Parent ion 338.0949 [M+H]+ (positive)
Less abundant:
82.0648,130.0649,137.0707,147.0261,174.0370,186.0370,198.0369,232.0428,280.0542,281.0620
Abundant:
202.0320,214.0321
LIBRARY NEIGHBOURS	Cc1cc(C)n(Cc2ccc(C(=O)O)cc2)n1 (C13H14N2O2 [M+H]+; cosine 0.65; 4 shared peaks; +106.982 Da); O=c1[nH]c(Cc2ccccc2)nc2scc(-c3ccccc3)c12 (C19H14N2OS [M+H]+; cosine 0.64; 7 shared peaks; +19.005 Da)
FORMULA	C18H15N3O2S
RDBE	13
GROUPS	benzene ring, thiophene, pyrimidine
SMILES	CCCc1nc(-c2nc3scc(-c4ccccc4)c3c(=O)[nH]2)co1
INSTRUMENT	Orbitrap ID-X
COLLISION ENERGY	60% (normalized)
